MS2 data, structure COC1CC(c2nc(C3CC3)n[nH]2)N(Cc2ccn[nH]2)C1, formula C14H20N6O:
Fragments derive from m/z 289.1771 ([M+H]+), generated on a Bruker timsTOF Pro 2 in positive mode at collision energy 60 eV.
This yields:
major [>30%] | 81.0454 [C4H5N2+]
moderate [5-30%] | 68.0506 [C4H6N+], 100.0764 [C5H10NO+], 110.0720 [C5H8N3+]
minor [<5%] | 78.0347 [C5H4N+], 82.0406 [C3H4N3+]
